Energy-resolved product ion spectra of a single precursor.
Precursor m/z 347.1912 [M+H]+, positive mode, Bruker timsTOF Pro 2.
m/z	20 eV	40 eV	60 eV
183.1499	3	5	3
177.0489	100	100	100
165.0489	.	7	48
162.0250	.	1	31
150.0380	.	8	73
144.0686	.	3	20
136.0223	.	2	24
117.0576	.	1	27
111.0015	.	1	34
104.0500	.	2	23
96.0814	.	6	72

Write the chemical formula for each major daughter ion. 177.0489 C9H9N2S+; 165.0489 C8H9N2S+; 162.0250 C8H6N2S+; 96.0814 C6H10N+. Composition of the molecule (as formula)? C18H26N4OS. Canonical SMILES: CC(C)C(=O)NC1CCCN(Cc2c(C3CC3)nc3sccn23)C1.
